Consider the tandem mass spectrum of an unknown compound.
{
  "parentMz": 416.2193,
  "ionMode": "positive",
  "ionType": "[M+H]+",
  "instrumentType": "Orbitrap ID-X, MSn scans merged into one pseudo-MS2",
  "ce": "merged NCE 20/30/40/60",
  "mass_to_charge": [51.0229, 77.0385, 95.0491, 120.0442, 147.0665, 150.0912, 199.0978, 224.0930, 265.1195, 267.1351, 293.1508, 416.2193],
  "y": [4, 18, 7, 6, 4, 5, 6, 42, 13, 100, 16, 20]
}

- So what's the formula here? C23H25N7O
- What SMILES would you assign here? O(C)c1ccccc1N1CCN(c2nc(Nc3ccccc3)c3cnn(C)c3n2)CC1
- State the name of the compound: 6-[4-(2-methoxyphenyl)piperazin-1-yl]-1-methyl-N-phenyl-1H-pyrazolo[3,4-d]pyrimidin-4-amine
